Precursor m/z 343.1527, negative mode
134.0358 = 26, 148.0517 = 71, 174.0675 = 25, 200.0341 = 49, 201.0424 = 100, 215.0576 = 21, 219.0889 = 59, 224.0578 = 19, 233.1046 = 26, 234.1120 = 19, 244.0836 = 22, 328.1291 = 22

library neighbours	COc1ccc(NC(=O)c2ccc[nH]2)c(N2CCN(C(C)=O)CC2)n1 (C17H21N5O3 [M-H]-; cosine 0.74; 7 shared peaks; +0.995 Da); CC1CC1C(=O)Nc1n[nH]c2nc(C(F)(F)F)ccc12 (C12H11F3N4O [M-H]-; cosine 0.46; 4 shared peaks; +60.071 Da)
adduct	[M-H]-
formula	C16H20N6O3
smiles	COc1ccc(NC(=O)c2cc[nH]n2)c(N2CCN(C(C)=O)CC2)n1
instrument	Bruker timsTOF Pro 2
collision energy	40 eV
ccs	183.4
